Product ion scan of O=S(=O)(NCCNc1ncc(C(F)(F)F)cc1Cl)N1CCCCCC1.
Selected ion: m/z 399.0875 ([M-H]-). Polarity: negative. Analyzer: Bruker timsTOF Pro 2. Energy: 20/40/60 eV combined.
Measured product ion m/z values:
299.9831	100
236.0209	55
194.9947	52
399.0879	45
91.9812	21
64.9703	15
177.0699	14
159.0177	11
209.0094	5
174.9878	5
222.9890	4
63.9622	3
Ion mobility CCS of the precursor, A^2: 183.1
